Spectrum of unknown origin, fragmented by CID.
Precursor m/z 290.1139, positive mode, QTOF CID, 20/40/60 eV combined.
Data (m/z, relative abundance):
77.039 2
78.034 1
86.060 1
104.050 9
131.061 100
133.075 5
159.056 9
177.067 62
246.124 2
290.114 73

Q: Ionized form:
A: [M+H]+
Q: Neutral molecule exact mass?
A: 289.1063
Q: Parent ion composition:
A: C14H16N3O4+
Q: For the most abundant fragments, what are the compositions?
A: 159.056 C9H7N2O+; 133.075 C8H9N2+; 131.061 C8H7N2+
Q: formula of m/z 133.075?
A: C8H9N2+
Q: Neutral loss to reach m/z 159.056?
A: C5H9NO3
Q: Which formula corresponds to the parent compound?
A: C14H15N3O4
Q: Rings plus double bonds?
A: 9
Q: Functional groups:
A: carboxylic acid, amide, pyridine, morpholine
Q: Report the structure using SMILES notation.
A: C1COCC(C(=O)O)N1C(=O)Cc1c[nH]c2ncccc12
